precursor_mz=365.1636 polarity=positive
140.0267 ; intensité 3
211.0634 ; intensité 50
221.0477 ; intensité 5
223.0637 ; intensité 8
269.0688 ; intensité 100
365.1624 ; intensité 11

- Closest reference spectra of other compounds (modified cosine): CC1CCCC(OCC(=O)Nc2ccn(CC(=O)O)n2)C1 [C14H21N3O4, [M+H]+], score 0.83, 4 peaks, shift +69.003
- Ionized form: [M+H]+
- Possible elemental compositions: C11H27Cl2FN6O2 (+1.8 ppm), C16H28O7S (+2.1 ppm), C19H25ClN2O3 (+2.6 ppm), C13H20N10OS (+5.8 ppm), C13H23F2N6O2P (-6.8 ppm); 80 CHNOPSFCl formulas within 10 ppm
- Based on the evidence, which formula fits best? C19H25ClN2O3
- Assigned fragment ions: 269.0688 C12H14ClN2O3+; 223.0637 C11H12ClN2O+; 221.0477 C11H10ClN2O+; 211.0634 C10H12ClN2O+
- Canonical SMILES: CC1CCC(OCC(=O)NC2CCN(c3ccccc3Cl)C2=O)CC1
- Instrument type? Bruker timsTOF Pro 2
- CE: 20 eV
- CCS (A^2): 191.0
